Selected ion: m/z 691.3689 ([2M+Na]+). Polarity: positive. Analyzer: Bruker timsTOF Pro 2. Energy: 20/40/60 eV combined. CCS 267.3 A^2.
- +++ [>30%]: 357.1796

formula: C18H26N2O4
fragments: 357.1796 C18H26N2NaO4+
